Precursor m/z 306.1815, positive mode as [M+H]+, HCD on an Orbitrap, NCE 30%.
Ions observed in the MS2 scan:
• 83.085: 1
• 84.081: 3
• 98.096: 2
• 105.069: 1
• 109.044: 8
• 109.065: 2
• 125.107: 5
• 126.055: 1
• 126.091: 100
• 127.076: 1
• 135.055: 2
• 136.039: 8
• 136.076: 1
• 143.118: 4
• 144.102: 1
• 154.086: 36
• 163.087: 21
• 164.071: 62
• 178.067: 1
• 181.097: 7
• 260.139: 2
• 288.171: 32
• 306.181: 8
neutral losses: H2O (water) to 288.171
formula: C16H23N3O3
smiles: CCOc1cccc(CC(=O)NC2CCC(=O)NC2(C)C)n1
